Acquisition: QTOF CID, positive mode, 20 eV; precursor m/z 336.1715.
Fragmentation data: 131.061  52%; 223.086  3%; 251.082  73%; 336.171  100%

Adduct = [M+H]+
Formula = C20H21N3O2
Smiles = CCN(C(=O)c1cccc(OCc2cn3ccccc3n2)c1)C1CC1
